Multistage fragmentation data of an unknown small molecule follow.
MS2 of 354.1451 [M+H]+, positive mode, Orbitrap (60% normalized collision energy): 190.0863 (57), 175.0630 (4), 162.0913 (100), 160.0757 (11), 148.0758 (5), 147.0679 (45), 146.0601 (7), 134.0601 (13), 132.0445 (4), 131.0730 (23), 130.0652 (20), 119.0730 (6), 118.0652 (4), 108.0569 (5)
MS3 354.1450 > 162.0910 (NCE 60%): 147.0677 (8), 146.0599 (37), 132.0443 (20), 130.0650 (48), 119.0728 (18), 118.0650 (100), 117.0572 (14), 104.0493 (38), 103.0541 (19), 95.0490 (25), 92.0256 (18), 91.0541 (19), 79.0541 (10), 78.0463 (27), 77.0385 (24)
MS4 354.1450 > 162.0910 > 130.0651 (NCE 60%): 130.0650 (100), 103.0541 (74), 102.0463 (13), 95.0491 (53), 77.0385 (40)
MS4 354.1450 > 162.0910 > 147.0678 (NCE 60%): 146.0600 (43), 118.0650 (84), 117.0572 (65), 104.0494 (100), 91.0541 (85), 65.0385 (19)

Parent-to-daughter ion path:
C19H20N3O4+ -(C9H8N2O3)-> C10H12NO+ -(CH4O)-> C9H8N+
C19H20N3O4+ -(C9H8N2O3)-> C10H12NO+ -(CH3)-> C9H9NO+
What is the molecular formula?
C19H19N3O4
SMILES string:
COc1cccc(N2CC(NC(=O)c3cccc(C(N)=O)c3)CC2=O)c1
